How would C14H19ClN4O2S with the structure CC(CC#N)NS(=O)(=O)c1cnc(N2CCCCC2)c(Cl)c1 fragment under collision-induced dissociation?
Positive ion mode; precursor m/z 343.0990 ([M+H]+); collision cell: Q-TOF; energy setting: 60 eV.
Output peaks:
**s (above 30% of base peak)** 154.030 153.022 84.081
**m (5-30%)** 171.033 170.024 145.017 142.029 129.022 128.027 128.014 127.006 119.061 115.006 111.995 102.011 99.995 93.058 93.045 92.050
**w (below 5%)** 127.990
CCS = 181.9
